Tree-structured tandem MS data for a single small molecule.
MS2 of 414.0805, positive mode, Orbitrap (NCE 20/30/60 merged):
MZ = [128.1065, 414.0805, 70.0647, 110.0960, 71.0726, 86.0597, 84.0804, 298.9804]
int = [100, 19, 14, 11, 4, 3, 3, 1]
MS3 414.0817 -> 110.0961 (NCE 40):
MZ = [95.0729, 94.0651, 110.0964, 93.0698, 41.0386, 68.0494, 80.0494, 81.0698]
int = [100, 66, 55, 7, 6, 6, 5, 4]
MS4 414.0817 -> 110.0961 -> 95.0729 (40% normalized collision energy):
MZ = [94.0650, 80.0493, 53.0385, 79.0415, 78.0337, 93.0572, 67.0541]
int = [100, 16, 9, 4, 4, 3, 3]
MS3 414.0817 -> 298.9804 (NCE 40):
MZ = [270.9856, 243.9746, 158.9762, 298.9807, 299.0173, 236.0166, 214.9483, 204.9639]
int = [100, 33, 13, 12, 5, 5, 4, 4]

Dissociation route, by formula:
C18H22Cl2N3O2S+ -(C11H10Cl2N2O2S)-> C7H12N+ -(CH3)-> C6H9N+
C18H22Cl2N3O2S+ -(C6H13NO)-> C12H9Cl2N2OS+
Adduct	[M+H]+
Formula	C18H21Cl2N3O2S
Smiles	CC1CN(CC(=O)Nc2ncc(Cc3ccc(Cl)cc3Cl)s2)CC(C)O1
Name	N-[5-[(2,4-dichlorophenyl)methyl]-1,3-thiazol-2-yl]-2-(2,6-dimethylmorpholin-4-yl)acetamide
